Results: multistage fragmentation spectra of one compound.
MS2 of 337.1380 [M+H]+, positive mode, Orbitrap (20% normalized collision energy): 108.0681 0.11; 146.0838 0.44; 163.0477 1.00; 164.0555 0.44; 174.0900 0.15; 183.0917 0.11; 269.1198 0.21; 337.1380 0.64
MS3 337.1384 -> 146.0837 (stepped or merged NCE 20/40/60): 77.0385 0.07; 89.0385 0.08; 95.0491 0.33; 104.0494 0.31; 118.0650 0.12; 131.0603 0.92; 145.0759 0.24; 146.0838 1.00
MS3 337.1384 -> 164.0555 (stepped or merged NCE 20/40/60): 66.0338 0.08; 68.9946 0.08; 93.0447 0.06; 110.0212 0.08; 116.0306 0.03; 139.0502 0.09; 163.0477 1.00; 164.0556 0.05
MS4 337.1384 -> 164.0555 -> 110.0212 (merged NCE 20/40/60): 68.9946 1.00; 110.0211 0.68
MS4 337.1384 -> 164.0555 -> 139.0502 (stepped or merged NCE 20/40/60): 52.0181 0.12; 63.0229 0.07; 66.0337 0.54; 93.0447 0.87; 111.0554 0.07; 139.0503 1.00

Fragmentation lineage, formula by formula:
C15H16F3N6+ -(C9H9N4)-> C6H7F3N2+
Formula	C15H15F3N6
Smiles	FC(F)(F)c1cc(Cn2cc(-c3cccc(NC)c3)nn2)n(C)n1
